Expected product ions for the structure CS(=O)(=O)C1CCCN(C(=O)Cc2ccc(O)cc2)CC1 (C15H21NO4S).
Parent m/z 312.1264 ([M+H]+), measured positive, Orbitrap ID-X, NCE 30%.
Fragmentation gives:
[312.126,9]; [178.089,100]; [107.049,40]; [98.096,12]
